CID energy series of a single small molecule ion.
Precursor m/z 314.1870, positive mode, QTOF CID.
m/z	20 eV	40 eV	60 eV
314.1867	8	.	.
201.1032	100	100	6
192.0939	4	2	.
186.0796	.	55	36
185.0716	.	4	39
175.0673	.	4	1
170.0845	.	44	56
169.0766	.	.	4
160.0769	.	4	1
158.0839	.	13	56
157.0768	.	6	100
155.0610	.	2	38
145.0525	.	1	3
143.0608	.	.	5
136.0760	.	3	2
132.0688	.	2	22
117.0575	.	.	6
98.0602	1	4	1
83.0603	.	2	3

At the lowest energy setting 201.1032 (C12H13N2O+) is the base peak; at the highest, 157.0768 (C10H9N2+) is.
Q: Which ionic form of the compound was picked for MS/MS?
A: [M+H]+
Q: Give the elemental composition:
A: C18H23N3O2
Q: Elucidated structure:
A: COc1ccc(C(NC(=O)C(C)C2CC2)c2nccn2C)cc1
